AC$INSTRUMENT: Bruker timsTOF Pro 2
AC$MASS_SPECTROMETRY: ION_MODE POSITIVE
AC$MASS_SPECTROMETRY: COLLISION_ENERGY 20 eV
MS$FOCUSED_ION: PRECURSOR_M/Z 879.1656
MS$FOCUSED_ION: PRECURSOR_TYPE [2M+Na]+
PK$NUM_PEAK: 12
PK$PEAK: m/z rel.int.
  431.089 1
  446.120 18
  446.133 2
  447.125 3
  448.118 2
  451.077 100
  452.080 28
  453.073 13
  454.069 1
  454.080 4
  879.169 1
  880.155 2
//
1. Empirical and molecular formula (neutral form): C18H21FN2O5S2
